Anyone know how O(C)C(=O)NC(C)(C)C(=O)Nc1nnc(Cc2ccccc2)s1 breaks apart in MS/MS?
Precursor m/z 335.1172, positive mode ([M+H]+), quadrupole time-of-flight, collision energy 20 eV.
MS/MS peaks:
strong (>30%): 192.060 [C9H10N3S+] 335.118 [C15H19N4O3S+] 250.065
medium (5-30%): 232.091 [C12H14N3S+] 116.072 [C5H10NO2+] 260.086 [C13H14N3OS+]
weak (<5%): 303.092 [C14H15N4O2S+]
Collision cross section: 180.2
